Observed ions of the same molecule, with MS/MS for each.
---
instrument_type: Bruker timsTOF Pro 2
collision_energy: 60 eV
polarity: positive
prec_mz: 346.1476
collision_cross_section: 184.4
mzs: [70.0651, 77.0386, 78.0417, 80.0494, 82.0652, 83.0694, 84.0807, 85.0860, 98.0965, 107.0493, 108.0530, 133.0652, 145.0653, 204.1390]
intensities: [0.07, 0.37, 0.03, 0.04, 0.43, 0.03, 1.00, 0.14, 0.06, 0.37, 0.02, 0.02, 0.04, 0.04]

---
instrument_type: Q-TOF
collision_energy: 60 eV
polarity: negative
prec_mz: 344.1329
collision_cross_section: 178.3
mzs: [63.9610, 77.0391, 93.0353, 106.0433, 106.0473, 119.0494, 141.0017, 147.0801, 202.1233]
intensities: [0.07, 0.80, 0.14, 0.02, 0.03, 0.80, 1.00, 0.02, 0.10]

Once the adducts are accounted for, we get 345.1403 from 346.1476 as [M+H]+, 345.1402 from 344.1329 as [M-H]-.
formula: C19H23NO3S
fragments: from the [M+H]+ precursor, 107.0493 C7H7O+; 84.0807 C5H10N+; 82.0652 C5H8N+; 77.0386 C6H5+; 70.0651 C4H8N+
smiles: O=S(=O)(c1ccccc1)N1CCC(CCc2ccc(O)cc2)CC1
